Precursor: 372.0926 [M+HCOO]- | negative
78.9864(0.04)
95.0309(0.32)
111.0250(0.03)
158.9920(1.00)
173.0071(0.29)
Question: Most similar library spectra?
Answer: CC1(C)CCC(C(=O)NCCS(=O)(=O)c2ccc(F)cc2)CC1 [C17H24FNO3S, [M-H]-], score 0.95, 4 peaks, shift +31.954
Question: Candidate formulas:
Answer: C15H18FNO4S (+1.0 ppm), C16H14FN5S (-3.0 ppm), C9H18ClF4N3O3 (-8.8 ppm); 59 CHNOPSFCl formulas within 10 ppm
Question: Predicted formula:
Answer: C15H18FNO4S
Question: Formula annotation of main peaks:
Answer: 158.9920 C6H4FO2S-; 95.0309 C6H4F-; 78.9864 CH3O2S-
Question: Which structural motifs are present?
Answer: amide; sulfone; benzene ring; aryl fluoride
Question: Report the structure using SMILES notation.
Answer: O=C(NCCS(=O)(=O)c1ccc(F)cc1)C1CC12CCOC2
Question: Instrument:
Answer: Bruker timsTOF Pro 2
Question: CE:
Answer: 40 eV
Question: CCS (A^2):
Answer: 178.1
